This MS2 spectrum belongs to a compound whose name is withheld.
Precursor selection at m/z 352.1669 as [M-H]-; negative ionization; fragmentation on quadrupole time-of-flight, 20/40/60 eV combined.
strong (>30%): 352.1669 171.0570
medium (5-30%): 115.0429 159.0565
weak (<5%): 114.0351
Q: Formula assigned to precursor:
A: C20H22N3O3-
Q: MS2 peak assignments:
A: 171.0570 C10H7N2O-, 159.0565 C9H7N2O-, 115.0429 C8H5N-, 114.0351 C8H4N-
Q: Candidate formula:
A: C20H23N3O3
Q: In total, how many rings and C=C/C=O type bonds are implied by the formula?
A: 11
Q: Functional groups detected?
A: amide; tertiary amine; benzene ring; indole; morpholine; furan
Q: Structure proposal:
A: Cc1ccc(C(CNC(=O)c2ccc3cc[nH]c3c2)N2CCOCC2)o1
